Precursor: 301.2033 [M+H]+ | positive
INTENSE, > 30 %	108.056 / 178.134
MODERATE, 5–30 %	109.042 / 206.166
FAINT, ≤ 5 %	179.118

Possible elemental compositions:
C15H29N2O2P (-2.1 ppm), C9H26ClFN8 (+2.4 ppm), C17H24N4O (+3.4 ppm), C12H24F4N4 (+7.7 ppm), C14H28N4OS (-7.9 ppm); 11 CHNOPSFCl formulas within 10 ppm
Formula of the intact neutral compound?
C17H24N4O
Ring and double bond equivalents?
8
Title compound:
N-ethyl-5-methyl-1-(pentan-3-yl)-N-(pyridin-4-yl)-1H-pyrazole-3-carboxamide
Best-matching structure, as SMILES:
c1cnccc1N(CC)C(=O)c1cc(C)n(C(CC)CC)n1
Instrument:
Bruker timsTOF Pro 2
Which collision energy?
40 eV
Collision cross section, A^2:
174.9
